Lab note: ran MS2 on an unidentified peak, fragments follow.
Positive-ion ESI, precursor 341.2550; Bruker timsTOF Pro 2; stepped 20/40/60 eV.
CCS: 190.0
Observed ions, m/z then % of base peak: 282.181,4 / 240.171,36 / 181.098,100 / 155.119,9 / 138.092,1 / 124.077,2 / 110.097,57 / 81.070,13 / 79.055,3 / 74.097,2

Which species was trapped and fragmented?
[M+H]+
Neutral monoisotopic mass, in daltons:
340.2474
Label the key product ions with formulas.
282.181 C14H24N3O3+; 240.171 C12H22N3O2+; 181.098 C9H13N2O2+; 155.119 C8H15N2O+; 110.097 C7H12N+; 81.070 C6H9+; 79.055 C6H7+
From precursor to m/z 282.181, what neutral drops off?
C3H9N
What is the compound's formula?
C17H32N4O3
Give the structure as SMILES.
CCCNC(=O)NC(=O)CNC1(C(=O)N(CC)CC)CCCCC1
Compound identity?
N,N-diethyl-1-({2-oxo-2-[(propylcarbamoyl)amino]ethyl}amino)cyclohexane-1-carboxamide
